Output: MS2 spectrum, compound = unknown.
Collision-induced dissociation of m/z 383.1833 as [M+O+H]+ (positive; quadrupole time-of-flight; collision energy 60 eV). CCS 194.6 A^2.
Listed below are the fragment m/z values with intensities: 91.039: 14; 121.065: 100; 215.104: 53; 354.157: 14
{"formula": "C19H22N6O2", "smiles": "CCOc1cccc(C(=O)N2Cc3c[nH]nc3C(c3nnc(CC)[nH]3)C2)c1", "name": "3-[5-(3-ethoxybenzoyl)-2H,4H,5H,6H,7H-pyrazolo[4,3-c]pyridin-7-yl]-5-ethyl-4H-1,2,4-triazole"}
